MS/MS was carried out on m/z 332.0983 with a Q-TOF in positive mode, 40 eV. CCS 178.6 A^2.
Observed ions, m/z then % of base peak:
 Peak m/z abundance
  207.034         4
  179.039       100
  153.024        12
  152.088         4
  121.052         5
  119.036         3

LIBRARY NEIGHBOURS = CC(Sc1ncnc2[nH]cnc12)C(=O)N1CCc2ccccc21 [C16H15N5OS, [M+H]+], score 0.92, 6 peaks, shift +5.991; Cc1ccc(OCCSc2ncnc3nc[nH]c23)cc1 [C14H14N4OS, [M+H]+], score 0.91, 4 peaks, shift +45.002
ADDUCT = [M+H]+
FORMULA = C15H14FN5OS
FRAGMENTS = 207.034 C8H7N4OS+, 152.088 C9H11FN+
SMILES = Cc1ccc(NC(=O)C(C)Sc2ncnc3[nH]cnc23)c(F)c1
NAME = N-(2-fluoro-4-methylphenyl)-2-(9H-purin-6-ylsulfanyl)propanamide
